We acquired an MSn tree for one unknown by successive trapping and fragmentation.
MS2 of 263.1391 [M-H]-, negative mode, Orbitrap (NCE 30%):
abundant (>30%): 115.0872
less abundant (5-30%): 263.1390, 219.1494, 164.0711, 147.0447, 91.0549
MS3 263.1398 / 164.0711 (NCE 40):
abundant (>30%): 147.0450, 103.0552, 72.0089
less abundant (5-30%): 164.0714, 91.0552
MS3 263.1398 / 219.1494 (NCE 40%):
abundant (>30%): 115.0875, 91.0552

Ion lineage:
C14H19N2O3-, minus C5H9NO gives C9H10NO2-
C14H19N2O3-, minus CO2 gives C13H19N2O-
1. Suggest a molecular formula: C14H20N2O3
2. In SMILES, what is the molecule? CC(C)C(N)C(=O)NC(Cc1ccccc1)C(=O)O
3. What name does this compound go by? H-val-phe-oh
